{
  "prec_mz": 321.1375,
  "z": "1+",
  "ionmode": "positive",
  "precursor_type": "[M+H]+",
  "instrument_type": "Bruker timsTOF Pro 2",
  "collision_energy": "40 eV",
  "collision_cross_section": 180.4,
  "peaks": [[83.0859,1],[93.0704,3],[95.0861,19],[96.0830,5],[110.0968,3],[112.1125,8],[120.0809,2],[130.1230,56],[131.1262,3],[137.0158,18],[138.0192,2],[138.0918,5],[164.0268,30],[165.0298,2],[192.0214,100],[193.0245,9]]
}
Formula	C17H21ClN2O2
Smiles	C1CN(C(=O)c2cc3cc(Cl)cc(C)c3[nH]2)C(C)CC1CO
Name	[(2S,4S)-1-(5-chloro-7-methyl-1H-indole-2-carbonyl)-2-methylpiperidin-4-yl]methanol
